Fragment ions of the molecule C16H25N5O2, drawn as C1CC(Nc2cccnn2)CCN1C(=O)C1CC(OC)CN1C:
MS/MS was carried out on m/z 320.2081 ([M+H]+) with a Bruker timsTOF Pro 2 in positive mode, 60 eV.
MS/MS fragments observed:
67.042 80 C4H5N+
82.065 999 C5H8N+
114.092 123 C6H12NO+
Ion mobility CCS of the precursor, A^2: 171.6
